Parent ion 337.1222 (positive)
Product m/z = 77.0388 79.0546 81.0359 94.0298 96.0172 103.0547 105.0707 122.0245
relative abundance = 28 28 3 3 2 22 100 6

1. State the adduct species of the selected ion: [M+H]+
2. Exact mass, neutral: 336.1144
3. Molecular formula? C16H20N2O4S
4. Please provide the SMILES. Cc1ccccc1CN(C)C(=O)c1ccc(CNS(C)(=O)=O)o1
5. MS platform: Bruker timsTOF Pro 2
6. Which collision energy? 60 eV
7. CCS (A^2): 175.2
